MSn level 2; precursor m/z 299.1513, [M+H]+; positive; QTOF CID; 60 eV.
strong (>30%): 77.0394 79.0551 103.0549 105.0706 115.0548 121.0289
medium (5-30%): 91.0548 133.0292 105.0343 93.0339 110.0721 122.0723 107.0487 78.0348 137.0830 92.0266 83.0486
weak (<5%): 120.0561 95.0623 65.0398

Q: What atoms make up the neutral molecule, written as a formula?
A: C16H18N4O2
Q: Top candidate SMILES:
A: c1cccc(C(=O)N2CCC(c3nnc[nH]3)C2)c1OCC=C
